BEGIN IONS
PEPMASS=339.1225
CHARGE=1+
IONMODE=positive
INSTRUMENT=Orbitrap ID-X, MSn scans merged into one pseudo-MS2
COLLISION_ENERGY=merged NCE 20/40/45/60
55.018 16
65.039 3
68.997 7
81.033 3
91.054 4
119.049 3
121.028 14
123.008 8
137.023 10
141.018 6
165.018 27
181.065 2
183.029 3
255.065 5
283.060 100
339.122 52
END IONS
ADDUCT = [M+H]+
CANDIDATE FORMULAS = C14H11FN10 (0.0 ppm), C10H16F2N6O5 (+0.6 ppm), C20H18O5 (-0.6 ppm), C15H27ClO2S2 (+3.3 ppm), C11H17F3N6OS (+4.6 ppm); 41 CHNOPSFCl formulas within 5 ppm
FORMULA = C20H18O5
PRECURSOR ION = C20H19O5+
DIAGNOSTIC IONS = 91.054 = benzyl/tropylium
CLASS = Isoflavonoids
NP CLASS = Shikimates and Phenylpropanoids / Isoflavonoids / Isoflavones
GROUPS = phenol; benzene ring
SMILES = c12c(cc3occ(-c4ccc(O)cc4)c(=O)c3c1O)OC(C)(C)CC2
NAME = Dihydroalpinumisoflavone
MAIN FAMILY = Fabaceae
